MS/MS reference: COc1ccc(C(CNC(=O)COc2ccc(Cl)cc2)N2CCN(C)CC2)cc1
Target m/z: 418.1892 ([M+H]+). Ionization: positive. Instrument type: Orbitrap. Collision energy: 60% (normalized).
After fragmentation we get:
moz = np.array([162.091, 147.080, 141.010, 135.080, 131.072, 121.064, 113.015, 101.107])
h = np.array([26, 27, 62, 24, 26, 26, 37, 100])
ann = ["C10H12NO+", "C10H11O+", "C7H6ClO+", "C9H11O+", "C9H9N+", "C8H9O+", "C6H6Cl+", "C5H13N2+"]
